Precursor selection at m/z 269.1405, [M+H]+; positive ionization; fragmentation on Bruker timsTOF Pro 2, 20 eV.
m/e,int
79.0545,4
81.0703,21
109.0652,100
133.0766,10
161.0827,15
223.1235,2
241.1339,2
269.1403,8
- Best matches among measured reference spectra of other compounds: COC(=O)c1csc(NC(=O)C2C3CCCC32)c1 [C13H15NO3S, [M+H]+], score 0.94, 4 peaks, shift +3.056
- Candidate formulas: C12H17FN4O2 (-1.2 ppm), C15H16N4O (+3.0 ppm), C11H21FO6 (+3.8 ppm), C11H22ClFN2O2 (-8.1 ppm); 19 CHNOPSFCl formulas within 10 ppm
- Neutral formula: C15H16N4O
- Which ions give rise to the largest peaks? 161.0827 C8H9N4+; 109.0652 C7H9O+; 81.0703 C6H9+; 79.0545 C6H7+
- Deduced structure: O=C(Nc1ccccc1-n1ccnn1)C1C2CCCC21
